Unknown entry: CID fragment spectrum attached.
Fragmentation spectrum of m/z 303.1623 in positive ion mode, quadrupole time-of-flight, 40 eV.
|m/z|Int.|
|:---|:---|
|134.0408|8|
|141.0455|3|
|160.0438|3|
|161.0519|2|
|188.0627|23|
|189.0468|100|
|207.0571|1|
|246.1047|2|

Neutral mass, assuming [M+H]+: 303.1623 - 1.0073 = 302.1550 Da.
Of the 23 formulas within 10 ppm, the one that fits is C16H19FN4O (+2.4 ppm, RDBE 9).
What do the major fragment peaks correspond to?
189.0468 C10H6FN2O+, loss of C6H14N2
188.0627 C10H7FN3+, loss of C6H13NO
Fragmentation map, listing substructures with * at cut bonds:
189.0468 *C(=O)c1ccn(-c2ccccc2F)n1
With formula C16H19FN4O, the structure that explains the spectrum is CC1CN(C(=O)c2ccn(-c3ccccc3F)n2)CC(C)N1.
